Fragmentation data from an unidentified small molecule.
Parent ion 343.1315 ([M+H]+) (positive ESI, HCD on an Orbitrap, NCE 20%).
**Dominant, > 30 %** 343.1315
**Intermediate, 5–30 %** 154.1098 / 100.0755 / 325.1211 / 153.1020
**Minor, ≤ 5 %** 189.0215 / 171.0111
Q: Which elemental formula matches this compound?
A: C15H22N2O5S
Q: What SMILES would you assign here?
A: COc1ccccc1S(=O)(=O)N1CC(O)C(N2CCOCC2)C1
Q: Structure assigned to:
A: rac-(3R,4R)-1-(2-methoxybenzenesulfonyl)-4-(morpholin-4-yl)pyrrolidin-3-ol
